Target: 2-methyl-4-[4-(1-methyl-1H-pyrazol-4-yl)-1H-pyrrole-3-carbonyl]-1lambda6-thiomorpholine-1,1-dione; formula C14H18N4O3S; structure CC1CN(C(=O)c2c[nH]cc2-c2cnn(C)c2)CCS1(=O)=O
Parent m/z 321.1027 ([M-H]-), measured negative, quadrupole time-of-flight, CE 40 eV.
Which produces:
major [over 30%] at m/z 146.0727 [C8H8N3-].
moderate [5 to 30%] at m/z 131.0490,229.1095 [C12H13N4O-].
minor [up to 5%] at m/z 63.9634 [O2S-],172.0513 [C9H6N3O-],148.0418,119.0605 [C7H7N2-],157.0282,105.0006 [C3H5O2S-].
Collision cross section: 189.9
